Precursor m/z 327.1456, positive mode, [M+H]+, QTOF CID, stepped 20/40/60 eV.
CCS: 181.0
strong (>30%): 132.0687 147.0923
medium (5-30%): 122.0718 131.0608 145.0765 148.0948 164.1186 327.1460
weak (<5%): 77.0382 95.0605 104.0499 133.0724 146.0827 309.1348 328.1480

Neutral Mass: 326.1379
Formula: C17H18N4O3
Precursor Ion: C17H19N4O3+
Rdbe: 11
Smiles: Cc1ccnc(C(NC(=O)Cc2ccc([N+](=O)[O-])cc2)C2CC2)n1
Name: N-[cyclopropyl(4-methylpyrimidin-2-yl)methyl]-2-(4-nitrophenyl)acetamide
